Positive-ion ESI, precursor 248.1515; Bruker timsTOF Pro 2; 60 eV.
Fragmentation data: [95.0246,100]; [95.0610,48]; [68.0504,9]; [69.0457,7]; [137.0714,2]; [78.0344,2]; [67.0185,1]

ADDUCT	[M+H]+
NEUTRAL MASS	247.1433
FORMULA	C12H17N5O
GROUPS	amide; pyrazole
SMILES	CC(NC(=O)c1ccn(C(C)C)n1)c1cc[nH]n1
